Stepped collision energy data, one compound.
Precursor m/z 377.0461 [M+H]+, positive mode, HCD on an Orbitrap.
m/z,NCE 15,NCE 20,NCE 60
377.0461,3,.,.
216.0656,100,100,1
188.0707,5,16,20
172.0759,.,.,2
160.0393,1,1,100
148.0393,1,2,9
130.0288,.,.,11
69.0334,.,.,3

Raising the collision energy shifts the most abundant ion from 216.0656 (C12H10NO3+) to 160.0393 (C9H6NO2+).
Which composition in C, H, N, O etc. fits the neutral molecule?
C18H14Cl2N2O3
What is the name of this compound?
N-(2,3-dichlorophenyl)-4-(1,3-dioxo-1,3-dihydro-2H-isoindol-2-yl)butanamide
Structure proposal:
O=C(CCCN1C(=O)c2ccccc2C1=O)Nc1cccc(Cl)c1Cl
